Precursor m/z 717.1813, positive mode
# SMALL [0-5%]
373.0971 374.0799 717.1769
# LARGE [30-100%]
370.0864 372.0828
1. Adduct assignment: [2M+Na]+
2. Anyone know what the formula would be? C15H22ClNO4S
3. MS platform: Bruker timsTOF Pro 2
4. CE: 20 eV
5. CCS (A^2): 257.7
